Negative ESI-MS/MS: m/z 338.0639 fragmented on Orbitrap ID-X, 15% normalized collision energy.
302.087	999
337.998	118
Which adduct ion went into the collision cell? [M+Cl]-. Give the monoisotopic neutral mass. 303.0941. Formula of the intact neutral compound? C13H18FNO4S. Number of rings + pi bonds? 5. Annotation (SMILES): COc1ccc(F)cc1S(=O)(=O)NCC1(O)CCCC1.
